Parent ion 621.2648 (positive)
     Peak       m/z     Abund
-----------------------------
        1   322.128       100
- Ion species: [2M+Na]+
- Candidate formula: C15H17N5O2
- Deduce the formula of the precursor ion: C30H34N10NaO4+
- Exercise: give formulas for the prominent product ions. 322.128 C15H17N5NaO2+
- Instrument: Bruker timsTOF Pro 2
- Energy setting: 60 eV
- Collision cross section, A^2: 236.6
